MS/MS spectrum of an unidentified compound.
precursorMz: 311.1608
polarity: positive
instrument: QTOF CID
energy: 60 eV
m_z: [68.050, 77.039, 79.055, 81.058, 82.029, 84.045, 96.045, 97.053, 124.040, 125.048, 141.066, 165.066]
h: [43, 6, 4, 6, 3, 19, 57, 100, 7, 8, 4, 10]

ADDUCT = [M+H]+
PRECURSOR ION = C15H23N2O5+
FRAGMENTS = 165.066 C8H9N2O2+, 125.048 C6H7NO2+, 124.040 C6H6NO2+, 97.053 C5H7NO+, 96.045 C5H6NO+, 84.045 C4H6NO+, 77.039 C6H5+, 68.050 C4H6N+
FORMULA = C15H22N2O5
SMILES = CCOC1CC(NC(=O)c2oc(C)nc2C)(C(=O)O)C1(C)C
